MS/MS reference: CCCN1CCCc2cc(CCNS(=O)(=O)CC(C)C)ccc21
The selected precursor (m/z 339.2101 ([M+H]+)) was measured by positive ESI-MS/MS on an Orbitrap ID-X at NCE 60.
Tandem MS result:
picco 132.080: 7 "C9H10N+"
picco 134.096: 11 "C9H12N+"
picco 146.096: 100 "C10H12N+"
picco 159.104: 3 "C11H13N+"
picco 160.112: 12 "C11H14N+"
picco 174.127: 5 "C12H16N+"
picco 188.143: 7 "C13H18N+"
picco 190.134: 3
picco 202.159: 4 "C14H20N+"
